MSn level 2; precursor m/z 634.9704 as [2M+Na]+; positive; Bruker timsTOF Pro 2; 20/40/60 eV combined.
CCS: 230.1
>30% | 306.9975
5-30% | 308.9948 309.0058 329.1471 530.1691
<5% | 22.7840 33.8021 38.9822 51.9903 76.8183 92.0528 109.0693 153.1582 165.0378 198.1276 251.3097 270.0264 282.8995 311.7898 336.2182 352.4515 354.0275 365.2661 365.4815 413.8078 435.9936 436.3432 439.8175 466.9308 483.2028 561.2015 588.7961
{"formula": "C10H11ClN2O3S2", "smiles": "CC(C)c1cc(NS(=O)(=O)c2ccc(Cl)s2)no1"}
